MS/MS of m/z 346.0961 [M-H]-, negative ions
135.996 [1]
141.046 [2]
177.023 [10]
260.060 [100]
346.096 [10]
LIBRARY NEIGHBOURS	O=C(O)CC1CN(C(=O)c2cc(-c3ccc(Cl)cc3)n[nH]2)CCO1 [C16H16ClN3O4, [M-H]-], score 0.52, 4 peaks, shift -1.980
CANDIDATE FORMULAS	C15H20ClF2N3S (-0.2 ppm), C17H18ClN3O3 (-0.8 ppm), C8H20ClFN7O3P (-1.2 ppm), C23H13N3O (-7.2 ppm), C12H24ClFNO5P (-8.9 ppm); 80 CHNOPSFCl formulas within 10 ppm
FORMULA	C17H18ClN3O3
PRECURSOR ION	C17H17ClN3O3-
SMILES	CC(CN(C(=O)c1cc(-c2ccccc2Cl)[nH]n1)C1CC1)C(=O)O
NAME	3-{1-[5-(2-chlorophenyl)-1H-pyrazol-3-yl]-N-cyclopropylformamido}-2-methylpropanoic acid
INSTRUMENT	Bruker timsTOF Pro 2
COLLISION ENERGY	20/40/60 eV combined
CCS	184.4
